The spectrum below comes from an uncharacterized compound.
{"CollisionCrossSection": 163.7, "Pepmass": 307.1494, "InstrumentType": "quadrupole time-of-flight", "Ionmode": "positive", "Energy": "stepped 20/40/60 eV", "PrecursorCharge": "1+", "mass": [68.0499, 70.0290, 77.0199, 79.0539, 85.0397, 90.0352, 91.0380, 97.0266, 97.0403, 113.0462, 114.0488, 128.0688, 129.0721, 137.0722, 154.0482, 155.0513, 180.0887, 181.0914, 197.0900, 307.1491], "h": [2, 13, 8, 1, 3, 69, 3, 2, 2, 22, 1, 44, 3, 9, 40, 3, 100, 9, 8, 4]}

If [M+H]+ is correct, the neutral compound is 307.1494 - 1.0073 = 306.1421 Da.
Formula: C11H17F3N6O, +1.7 ppm, RDBE 5 (one of 31 candidates at 10 ppm).
Interpretation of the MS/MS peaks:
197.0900 C7H12F3N2O+, loss of C4H6N4
180.0887 C7H10N5O+, loss of C4H8F3N
154.0482 C5H7F3NO+, loss of C6H11N5
128.0688 C4H9F3N+, loss of C7H9N5O
85.0397 C3H5N2O+, loss of C8H13F3N4
77.0199 C3H3F2+, loss of C8H15FN6O
70.0290 C3H4NO+, loss of C8H14F3N5
Formula C11H17F3N6O - structure CC(NC(=O)N(C)CCC(F)(F)F)c1nnnn1C1CC1.
